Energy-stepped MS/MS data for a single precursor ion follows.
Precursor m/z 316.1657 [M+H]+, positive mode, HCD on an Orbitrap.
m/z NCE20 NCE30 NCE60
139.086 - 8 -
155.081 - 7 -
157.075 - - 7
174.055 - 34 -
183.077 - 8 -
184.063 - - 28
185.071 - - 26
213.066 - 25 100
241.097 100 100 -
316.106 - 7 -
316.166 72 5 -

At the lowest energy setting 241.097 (C14H13N2O2+) is the base peak; at the highest, 213.066 (C12H9N2O2+) is.
1. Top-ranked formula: C17H21N3O3
2. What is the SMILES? CCOc1ccc(Nc2ncccc2C(=O)NCC(C)O)cc1
